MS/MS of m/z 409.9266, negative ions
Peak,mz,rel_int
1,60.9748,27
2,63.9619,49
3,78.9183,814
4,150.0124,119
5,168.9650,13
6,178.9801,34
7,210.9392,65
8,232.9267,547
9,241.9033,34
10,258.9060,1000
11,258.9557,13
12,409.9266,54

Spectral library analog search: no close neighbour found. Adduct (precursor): [M-H]-. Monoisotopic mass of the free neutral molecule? 410.9347. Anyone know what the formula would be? C14H10BrN3O3S2. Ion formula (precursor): C14H9BrN3O3S2-. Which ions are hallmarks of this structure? 78.9183 = bromide. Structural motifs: amide, sulfone, benzene ring, aryl bromide. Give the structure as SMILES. O=S(=O)(CC(=O)Nc1cccc2nsnc12)c1ccc(Br)cc1. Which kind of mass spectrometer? Orbitrap ID-X. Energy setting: stepped or merged NCE 20/30/60.
